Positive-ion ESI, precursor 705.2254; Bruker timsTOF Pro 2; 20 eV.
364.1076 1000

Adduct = [2M+Na]+
Formula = C18H16FN3O3
